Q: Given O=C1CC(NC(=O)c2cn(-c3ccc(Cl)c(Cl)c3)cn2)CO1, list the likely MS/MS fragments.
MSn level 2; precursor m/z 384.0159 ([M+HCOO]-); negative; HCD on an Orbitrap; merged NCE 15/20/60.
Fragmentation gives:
+++ (> 30 %):
44.9978 [CHO2-]; 338.0107 [C14H10Cl2N3O3-]
++ (5–30 %):
159.9719; 210.9829 [C9H5Cl2N2-]; 253.9893 [C10H6Cl2N3O-]
+ (≤ 5 %):
41.9981 [CNO-]; 50.0031 [C3N-]; 83.0137 [C4H3O2-]; 235.9781 [C10H4Cl2N3-]
